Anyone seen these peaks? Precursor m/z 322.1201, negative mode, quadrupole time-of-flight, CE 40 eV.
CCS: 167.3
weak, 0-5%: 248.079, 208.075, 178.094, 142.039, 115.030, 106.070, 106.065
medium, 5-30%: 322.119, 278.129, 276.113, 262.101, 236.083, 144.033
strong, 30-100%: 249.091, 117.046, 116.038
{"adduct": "[M-H]-", "neutral_mass": "323.1270", "precursor_ion": "C18H16N3O3-", "fragments": "276.113 C17H14N3O-, 117.046 C7H5N2-, 116.038 C7H4N2-", "neutral_losses": "CH2O2 (formic acid (or H2O + CO)) to 276.113", "formula": "C18H17N3O3", "rdbe": "12", "groups": "carboxylic acid, amide, benzene ring, pyrazole", "smiles": "CC(Cc1ccc(NC(=O)c2ccc3[nH]ncc3c2)cc1)C(=O)O"}
